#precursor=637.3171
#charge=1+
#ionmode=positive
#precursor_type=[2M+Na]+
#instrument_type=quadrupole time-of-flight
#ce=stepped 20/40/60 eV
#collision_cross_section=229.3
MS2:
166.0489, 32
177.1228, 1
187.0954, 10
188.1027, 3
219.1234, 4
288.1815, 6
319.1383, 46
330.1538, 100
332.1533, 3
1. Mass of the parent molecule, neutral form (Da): 307.1644
2. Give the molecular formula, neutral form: C14H21N5O3
3. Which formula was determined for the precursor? C28H42N10NaO6+
4. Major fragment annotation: 330.1538 C14H21N5NaO3+; 187.0954 C8H12N4Na+; 166.0489 C8H8NO3+
5. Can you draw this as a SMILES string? CCC(CNC(=O)N1CCN(c2ncccn2)CC1)C(=O)O
6. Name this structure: 2-({[4-(pyrimidin-2-yl)piperazine-1-carbonyl]amino}methyl)butanoic acid
